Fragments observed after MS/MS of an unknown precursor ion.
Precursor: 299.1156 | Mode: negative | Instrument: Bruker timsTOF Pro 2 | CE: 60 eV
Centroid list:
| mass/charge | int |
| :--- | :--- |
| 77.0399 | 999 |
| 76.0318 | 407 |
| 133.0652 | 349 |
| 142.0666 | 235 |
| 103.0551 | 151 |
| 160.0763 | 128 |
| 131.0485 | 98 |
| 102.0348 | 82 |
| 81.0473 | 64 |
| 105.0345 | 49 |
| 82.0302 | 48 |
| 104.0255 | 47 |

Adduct [M-H]- -> M = 299.1156 + 1.0073 = 300.1229 Da
Taking C15H16N4O3 from the 36 candidates at 10 ppm (+2.1 ppm error, RDBE 10).
Proposed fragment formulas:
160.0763 C10H10NO-, loss of C5H5N3O2
142.0666 C10H8N-, loss of C5H7N3O3
105.0345 C7H5O-, loss of C8H10N4O2
104.0255 C5H2N3-, loss of C10H13NO3
82.0302 C4H4NO-, loss of C11H11N3O2
81.0473 C4H5N2-, loss of C11H10N2O3
77.0399 C6H5-, loss of C9H10N4O3
76.0318 C6H4-, loss of C9H11N4O3
Cleaved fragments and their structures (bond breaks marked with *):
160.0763 *c1ccc(C(=O)N(*)C2CC2)cc1
82.0302 *C(=O)N(*)C1CC1
77.0399 *c1ccc(*)cc1
76.0318 *c1ccc(*)cc1
The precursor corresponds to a C15H16N4O3 species with structure Cn1cc(CN(C(=O)c2ccc(C(=O)O)cc2)C2CC2)nn1.
